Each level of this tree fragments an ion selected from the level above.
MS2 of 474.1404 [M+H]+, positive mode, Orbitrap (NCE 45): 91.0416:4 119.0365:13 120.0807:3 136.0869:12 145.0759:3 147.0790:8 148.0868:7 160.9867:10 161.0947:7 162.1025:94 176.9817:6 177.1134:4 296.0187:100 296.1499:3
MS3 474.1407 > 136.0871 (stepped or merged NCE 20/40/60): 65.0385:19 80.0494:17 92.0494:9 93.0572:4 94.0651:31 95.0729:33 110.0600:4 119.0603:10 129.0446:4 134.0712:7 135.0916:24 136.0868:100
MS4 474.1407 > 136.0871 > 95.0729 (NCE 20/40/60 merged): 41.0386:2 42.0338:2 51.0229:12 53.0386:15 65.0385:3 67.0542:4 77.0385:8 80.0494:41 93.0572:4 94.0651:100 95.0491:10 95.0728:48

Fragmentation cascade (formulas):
C22H22F2N5O3S+ -(C15H12F2N2O3S)-> C7H10N3+ -(CHN2)-> C6H9N+
{"formula": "C22H21F2N5O3S", "smiles": "Nc1nccc(C2CCCN(C(=O)c3cccc(NS(=O)(=O)c4ccc(F)c(F)c4)c3)C2)n1"}
